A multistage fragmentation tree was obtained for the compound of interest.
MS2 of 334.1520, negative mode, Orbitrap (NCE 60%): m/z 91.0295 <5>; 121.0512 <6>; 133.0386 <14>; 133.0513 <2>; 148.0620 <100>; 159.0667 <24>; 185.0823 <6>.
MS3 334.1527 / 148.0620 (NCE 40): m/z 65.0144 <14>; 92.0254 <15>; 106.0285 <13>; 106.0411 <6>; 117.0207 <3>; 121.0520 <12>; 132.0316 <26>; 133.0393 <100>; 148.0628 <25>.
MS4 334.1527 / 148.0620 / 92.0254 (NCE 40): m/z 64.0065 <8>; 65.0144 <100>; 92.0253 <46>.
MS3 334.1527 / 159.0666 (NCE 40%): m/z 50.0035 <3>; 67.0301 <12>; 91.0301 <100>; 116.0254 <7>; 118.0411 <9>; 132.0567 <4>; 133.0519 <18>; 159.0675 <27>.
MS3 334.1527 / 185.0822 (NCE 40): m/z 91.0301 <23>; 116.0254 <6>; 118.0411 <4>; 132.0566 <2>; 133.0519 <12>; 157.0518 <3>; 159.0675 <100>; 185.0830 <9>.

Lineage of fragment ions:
C16H16N9-, minus C10H10N4 gives C6H6N5-, minus C2H4N2 gives C4H2N3-
C16H16N9-, minus C8H9N5 gives C8H7N4-
C16H16N9-, minus C6H7N5 gives C10H9N4-
- What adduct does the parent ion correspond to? [M-H]-
- Predicted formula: C16H17N9
- SMILES: Cn1cnc2c(N3CCN(c4ncnc5cc[nH]c45)CC3)ncnc21
